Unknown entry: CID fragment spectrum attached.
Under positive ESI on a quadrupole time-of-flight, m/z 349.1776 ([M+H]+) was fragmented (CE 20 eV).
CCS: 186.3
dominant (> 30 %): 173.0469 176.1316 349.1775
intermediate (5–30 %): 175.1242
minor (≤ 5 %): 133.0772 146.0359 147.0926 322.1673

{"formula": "C19H20N6O", "name": "1,3-dimethyl-5-[6-(1H-1,2,4-triazol-1-yl)pyridine-3-carbonyl]-2,3,4,5-tetrahydro-1H-1,5-benzodiazepine", "smiles": "CC1CN(C)c2ccccc2N(C(=O)c2ccc(-n3cncn3)nc2)C1"}
